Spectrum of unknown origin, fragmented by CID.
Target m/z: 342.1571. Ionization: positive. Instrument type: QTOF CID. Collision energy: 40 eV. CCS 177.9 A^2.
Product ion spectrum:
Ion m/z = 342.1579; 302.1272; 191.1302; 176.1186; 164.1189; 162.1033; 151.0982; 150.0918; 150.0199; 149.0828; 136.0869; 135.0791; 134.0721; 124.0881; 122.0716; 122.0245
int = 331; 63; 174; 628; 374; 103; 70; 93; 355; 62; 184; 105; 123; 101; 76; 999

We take [M+H]+, so the intact neutral weighs 342.1571 - 1.0073 = 341.1498 Da.
The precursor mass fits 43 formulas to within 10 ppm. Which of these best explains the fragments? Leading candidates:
C15H24N3O4P -1.8 ppm, 100%
C17H19N5O3 +3.0 ppm, 100%
C12H20ClN9O +5.5 ppm, 100%
C11H20N9O2P +6.1 ppm, 100%
Rather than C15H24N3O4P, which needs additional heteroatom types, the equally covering C17H19N5O3 is selected (+3.0 ppm, RDBE 11).
So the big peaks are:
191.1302 C10H15N4+, loss of C7H5NO3
176.1186 C10H14N3+, loss of C7H6N2O3
164.1189 C9H14N3+, loss of C8H6N2O3
162.1033 C9H12N3+, loss of C8H8N2O3
150.0199 C7H4NO3+, loss of C10H16N4
136.0869 C7H10N3+, loss of C10H10N2O3
134.0721 C7H8N3+, loss of C10H12N2O3
124.0881 C6H10N3+, loss of C11H10N2O3
122.0245 C6H4NO2+, loss of C11H16N4O
Putative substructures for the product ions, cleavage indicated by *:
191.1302 *N1CCCC(c2nncn2C2CC2)C1
176.1186 *CCCC(C*)c1nncn1C1CC1
150.0199 *C(=O)c1ccc(C(=O)O)cn1
124.0881 *C(*)c1nncn1C1CC1
Identity: 6-[3-(4-cyclopropyl-4H-1,2,4-triazol-3-yl)piperidine-1-carbonyl]pyridine-3-carboxylic acid, C17H19N5O3, structure n1cn(C2CC2)c(C2CCCN(C(=O)c3ccc(C(=O)O)cn3)C2)n1.
